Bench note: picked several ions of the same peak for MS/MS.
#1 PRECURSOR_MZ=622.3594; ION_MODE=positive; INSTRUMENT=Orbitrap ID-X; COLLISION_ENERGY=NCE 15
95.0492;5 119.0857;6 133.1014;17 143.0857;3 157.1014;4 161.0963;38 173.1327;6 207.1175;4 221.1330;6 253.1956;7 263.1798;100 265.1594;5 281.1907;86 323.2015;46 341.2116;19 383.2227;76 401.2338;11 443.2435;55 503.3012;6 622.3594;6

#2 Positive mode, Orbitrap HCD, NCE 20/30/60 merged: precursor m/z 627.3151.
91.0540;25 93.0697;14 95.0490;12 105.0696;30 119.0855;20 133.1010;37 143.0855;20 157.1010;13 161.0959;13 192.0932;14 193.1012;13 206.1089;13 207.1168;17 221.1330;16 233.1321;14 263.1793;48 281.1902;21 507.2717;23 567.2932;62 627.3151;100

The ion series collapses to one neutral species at 604.3256 from 622.3594 as [M+NH4]+, 604.3259 from 627.3151 as [M+Na]+.
Question: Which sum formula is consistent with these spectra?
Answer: C33H48O10
Question: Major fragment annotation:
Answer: from the [M+Na]+ precursor, 567.2932 C31H44NaO8+; 507.2717 C29H40NaO6+; 133.1010 C10H13+; 105.0696 C8H9+; 91.0540 C7H7+
Question: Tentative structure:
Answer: C=C1C(OC(C)=O)CCC2(C)C(OC(C)=O)C(OC(C)=O)C3=C(C)CC(OC(=O)C(C)CC)C(C(OC(C)=O)C12)C3(C)C
Question: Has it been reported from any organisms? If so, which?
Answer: Taxus wallichiana
